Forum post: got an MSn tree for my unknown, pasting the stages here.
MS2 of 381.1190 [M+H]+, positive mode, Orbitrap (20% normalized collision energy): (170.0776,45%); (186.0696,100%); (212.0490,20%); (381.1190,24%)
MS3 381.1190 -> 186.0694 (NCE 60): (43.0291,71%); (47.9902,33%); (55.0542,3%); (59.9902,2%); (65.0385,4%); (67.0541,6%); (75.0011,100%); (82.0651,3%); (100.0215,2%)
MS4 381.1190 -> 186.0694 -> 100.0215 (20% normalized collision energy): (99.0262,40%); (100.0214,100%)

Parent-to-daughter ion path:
C17H19F2N4O2S+ -(C10H7F2NO)-> C7H12N3OS+
FORMULA: C17H18F2N4O2S
SMILES: O=C(Nc1nnc(C2CCOCC2)s1)NC1CC1c1c(F)cccc1F
